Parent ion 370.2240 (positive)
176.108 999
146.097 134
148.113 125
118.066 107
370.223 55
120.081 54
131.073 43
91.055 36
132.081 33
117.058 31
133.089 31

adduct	[M+H]+
formula	C20H27N5O2
precursor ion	C20H28N5O2+
groups	amide; secondary amine; aniline nitrogen; benzene ring; morpholine; pyrazole
smiles	NC(=O)c1cnn2c1CC(CNCc1ccccc1N1CCOCC1)CC2
instrument	Bruker timsTOF Pro 2
collision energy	stepped 20/40/60 eV
ccs	184.4
